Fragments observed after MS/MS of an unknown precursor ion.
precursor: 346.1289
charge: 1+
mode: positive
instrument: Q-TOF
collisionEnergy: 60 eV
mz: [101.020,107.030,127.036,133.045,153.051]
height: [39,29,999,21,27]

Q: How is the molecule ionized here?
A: [M+H]+
Q: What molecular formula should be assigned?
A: C16H21F2NO3S
Q: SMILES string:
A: O=S(C)(=O)CCC(=O)NC(c1ccc(F)cc1F)C1CCCC1
